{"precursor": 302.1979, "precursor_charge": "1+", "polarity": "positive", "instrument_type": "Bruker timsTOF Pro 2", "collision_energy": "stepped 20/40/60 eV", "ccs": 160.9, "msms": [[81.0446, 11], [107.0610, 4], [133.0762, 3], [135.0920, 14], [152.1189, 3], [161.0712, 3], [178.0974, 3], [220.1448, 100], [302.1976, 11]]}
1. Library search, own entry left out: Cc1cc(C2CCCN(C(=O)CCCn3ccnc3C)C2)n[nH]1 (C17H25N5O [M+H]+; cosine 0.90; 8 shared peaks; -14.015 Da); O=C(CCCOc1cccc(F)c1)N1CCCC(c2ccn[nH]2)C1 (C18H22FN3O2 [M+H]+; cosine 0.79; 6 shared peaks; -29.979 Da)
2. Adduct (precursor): [M+H]+
3. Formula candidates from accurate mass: C16H23N5O (+1.2 ppm), C15H28ClN3O (-4.9 ppm), C13H27N5OS (-10.0 ppm); 10 CHNOPSFCl formulas within 10 ppm
4. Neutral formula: C16H23N5O
5. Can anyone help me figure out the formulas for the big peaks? 220.1448 C12H18N3O+, 178.0974 C9H12N3O+, 135.0920 C8H11N2+, 133.0762 C8H9N2+, 107.0610 C6H7N2+, 81.0446 C4H5N2+
6. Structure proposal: Cc1nccn1CCCC(=O)N1CCCC(c2ccn[nH]2)C1
